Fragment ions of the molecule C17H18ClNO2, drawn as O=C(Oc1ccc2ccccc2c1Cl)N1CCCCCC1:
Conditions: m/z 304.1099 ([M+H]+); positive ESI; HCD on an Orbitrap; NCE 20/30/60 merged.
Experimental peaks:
30-100%: 55.0540, 126.0910 | 5-30%: 83.0852, 98.0961 | 0-5%: 70.0648, 304.1114
